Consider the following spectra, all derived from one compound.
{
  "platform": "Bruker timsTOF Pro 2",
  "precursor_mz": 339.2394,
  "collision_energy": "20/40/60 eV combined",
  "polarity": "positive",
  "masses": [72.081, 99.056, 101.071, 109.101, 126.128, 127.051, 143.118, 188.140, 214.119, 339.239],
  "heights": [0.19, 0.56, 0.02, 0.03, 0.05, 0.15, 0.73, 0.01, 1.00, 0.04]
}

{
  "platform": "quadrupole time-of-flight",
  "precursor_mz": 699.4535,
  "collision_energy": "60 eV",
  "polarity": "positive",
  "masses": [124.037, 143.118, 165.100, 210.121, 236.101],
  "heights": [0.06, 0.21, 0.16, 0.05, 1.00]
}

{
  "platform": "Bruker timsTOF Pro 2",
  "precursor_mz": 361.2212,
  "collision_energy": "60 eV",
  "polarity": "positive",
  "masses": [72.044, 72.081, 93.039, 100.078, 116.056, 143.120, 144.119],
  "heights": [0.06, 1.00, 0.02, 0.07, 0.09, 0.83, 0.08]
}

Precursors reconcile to 338.2321 from 339.2394 as [M+H]+, 338.2321 from 699.4535 as [2M+Na]+, 338.2320 from 361.2212 as [M+Na]+.
{"formula": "C17H30N4O3", "fragments": "from the [2M+Na]+ precursor, 236.101 C9H15N3NaO3+; 210.121 C8H17N3NaO2+; 165.100 C7H14N2NaO+; 143.118 C7H15N2O+", "smiles": "CC(C)NC(=O)CN(C)CC(=O)NC(=O)NCCC1=CCCCC1"}
